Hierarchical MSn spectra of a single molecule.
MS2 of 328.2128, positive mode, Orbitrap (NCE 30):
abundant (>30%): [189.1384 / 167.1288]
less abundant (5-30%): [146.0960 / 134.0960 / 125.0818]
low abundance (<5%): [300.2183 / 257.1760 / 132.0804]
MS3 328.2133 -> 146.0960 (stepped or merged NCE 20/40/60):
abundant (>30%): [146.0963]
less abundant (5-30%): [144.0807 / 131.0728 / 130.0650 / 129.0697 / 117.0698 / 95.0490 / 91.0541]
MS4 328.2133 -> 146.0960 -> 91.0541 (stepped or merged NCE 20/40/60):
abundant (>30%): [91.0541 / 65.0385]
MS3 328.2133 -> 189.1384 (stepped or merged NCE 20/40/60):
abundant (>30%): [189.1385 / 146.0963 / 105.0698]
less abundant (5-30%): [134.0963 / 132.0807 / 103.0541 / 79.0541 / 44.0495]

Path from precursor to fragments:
C18H26N5O+ -(C8H14N4O)-> C10H12N+ -(C3H5N)-> C7H7+
C18H26N5O+ -(C6H9N3O)-> C12H17N2+
ADDUCT: [M+H]+
FORMULA: C18H25N5O
SMILES: CC(C)n1ncnc1CN1CCCNC(=O)C1Cc1ccccc1
